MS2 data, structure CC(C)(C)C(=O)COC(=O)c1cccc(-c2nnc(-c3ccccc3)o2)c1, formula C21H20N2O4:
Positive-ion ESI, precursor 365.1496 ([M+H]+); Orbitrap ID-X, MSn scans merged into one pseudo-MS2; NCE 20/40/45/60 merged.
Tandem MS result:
249.0659	100	C15H9N2O2+
90.0337	82
365.1495	44	C21H21N2O4+
164.0620	21
105.0332	20	C7H5O+
221.0710	17	C14H9N2O+
322.1438	14
163.0541	13
